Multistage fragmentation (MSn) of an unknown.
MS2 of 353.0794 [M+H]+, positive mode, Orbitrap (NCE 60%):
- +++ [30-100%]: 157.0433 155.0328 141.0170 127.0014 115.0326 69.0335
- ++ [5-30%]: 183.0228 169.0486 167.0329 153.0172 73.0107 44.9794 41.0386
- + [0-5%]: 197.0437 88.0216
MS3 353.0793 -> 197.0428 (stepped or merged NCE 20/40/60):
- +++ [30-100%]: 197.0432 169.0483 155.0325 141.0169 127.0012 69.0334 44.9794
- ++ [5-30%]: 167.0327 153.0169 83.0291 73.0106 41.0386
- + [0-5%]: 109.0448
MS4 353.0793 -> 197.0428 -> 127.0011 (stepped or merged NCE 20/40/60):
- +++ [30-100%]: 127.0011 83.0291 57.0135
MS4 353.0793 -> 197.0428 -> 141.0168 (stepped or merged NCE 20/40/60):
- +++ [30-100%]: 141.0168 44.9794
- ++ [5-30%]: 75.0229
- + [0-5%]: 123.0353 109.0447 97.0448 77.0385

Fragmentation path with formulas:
C16H18FN2O2S2+ -(C6H8N2OS)-> C10H10FOS+ -(C4H6O)-> C6H4FS+
C16H18FN2O2S2+ -(C6H8N2OS)-> C10H10FOS+ -(C3H4O)-> C7H6FS+
FORMULA: C16H17FN2O2S2
SMILES: CC(=O)c1sc(NC(=O)CCCSc2ccc(F)cc2)nc1C
